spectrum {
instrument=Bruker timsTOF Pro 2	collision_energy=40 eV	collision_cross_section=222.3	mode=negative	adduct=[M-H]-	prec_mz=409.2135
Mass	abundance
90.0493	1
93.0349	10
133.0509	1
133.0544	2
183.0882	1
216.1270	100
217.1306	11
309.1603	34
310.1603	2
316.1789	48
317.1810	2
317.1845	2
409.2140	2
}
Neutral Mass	410.2206
Precursor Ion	C24H29N2O4-
Fragments	316.1789 C18H24N2O3-, 309.1603 C19H21N2O2-, 216.1270 C13H16N2O-
Neutral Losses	C5H8O2 (C5H8O2 (Boc group as isobutene + CO2)) to 309.1603
Formula	C24H30N2O4
Rdbe	11
Groups	amide; carbamate; benzene ring; piperidine
Smiles	CC(C)(C)OC(=O)N1CCC(NC(=O)c2ccc(COc3ccccc3)cc2)CC1
Name	tert-butyl 4-[4-(phenoxymethyl)benzamido]piperidine-1-carboxylate
